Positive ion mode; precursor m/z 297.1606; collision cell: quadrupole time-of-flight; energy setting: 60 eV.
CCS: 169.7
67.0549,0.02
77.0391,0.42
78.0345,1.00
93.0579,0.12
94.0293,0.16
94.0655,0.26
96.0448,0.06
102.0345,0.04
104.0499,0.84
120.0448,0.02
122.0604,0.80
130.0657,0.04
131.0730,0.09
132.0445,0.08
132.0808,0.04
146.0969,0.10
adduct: [M+H]+
formula: C18H20N2O2
fragments: 122.0604 C7H8NO+, 104.0499 C7H6N+, 78.0345 C5H4N+
diagnostic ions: 77.0391 = phenyl
smiles: c1ccc(OCC)c(C(=O)N2CCc3cc(C)c(C)cc32)n1
